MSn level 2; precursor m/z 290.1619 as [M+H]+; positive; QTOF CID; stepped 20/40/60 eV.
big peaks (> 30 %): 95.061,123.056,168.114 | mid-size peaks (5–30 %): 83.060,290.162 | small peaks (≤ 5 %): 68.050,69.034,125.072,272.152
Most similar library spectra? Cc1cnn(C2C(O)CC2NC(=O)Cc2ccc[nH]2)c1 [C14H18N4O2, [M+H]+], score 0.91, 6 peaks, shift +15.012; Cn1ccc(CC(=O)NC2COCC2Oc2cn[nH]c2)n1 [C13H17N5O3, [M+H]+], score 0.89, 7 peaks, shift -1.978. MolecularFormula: C14H19N5O2. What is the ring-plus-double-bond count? 8. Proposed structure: Cc1cnn(C2C(O)CC2NC(=O)Cc2nc[nH]c2C)c1.
